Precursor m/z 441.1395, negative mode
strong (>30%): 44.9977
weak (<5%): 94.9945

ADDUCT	[M+HCOO]-
NEUTRAL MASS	396.1409
FORMULA	C18H19F3N4O3
PRECURSOR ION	C19H20F3N4O5-
SMILES	CC(=O)NCC1CCN(C(=O)c2ccc(-c3noc(C(F)(F)F)n3)cc2)CC1
INSTRUMENT	Orbitrap ID-X
COLLISION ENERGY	NCE 60
